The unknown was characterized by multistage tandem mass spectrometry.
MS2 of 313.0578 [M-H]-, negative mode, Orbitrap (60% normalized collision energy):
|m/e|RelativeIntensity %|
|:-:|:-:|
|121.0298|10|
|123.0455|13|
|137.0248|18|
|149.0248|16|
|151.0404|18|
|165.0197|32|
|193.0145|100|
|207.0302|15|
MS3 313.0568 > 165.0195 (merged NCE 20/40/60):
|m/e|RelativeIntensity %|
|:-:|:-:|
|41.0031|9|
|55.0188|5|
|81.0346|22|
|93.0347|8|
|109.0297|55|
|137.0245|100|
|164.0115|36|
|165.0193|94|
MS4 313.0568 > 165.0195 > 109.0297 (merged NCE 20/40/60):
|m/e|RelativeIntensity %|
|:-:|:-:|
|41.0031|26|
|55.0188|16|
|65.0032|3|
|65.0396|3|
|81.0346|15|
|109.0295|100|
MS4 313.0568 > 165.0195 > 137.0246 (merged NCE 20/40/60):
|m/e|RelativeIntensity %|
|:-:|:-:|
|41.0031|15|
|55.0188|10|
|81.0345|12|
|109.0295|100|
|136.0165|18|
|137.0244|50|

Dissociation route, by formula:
C13H13O9- -(C5H8O5)-> C8H5O4- -(C2O2)-> C6H5O2-
C13H13O9- -(C5H8O5)-> C8H5O4- -(CO)-> C7H5O3-
1. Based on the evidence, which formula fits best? C13H14O9
2. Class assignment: Benzene and substituted derivatives
3. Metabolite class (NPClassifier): Shikimates and Phenylpropanoids > Coumarins
4. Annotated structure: O=C1OC2C(OC(CO)C(O)C2O)c2c1cc(O)c(O)c2O
5. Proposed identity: Norbergenin
6. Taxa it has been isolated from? Ardisia japonica, Mallotus philippinensis, Mallotus japonicus, among others
